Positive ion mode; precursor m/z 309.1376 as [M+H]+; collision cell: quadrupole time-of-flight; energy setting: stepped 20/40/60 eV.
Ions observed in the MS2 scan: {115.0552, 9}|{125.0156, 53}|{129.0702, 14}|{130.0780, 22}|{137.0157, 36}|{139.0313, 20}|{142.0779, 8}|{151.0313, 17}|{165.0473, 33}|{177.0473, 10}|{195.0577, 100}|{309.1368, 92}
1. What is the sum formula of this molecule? C16H21ClN2O2
2. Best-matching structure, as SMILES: NC1CCN(C(=O)C2(c3ccc(Cl)cc3)CCOCC2)C1
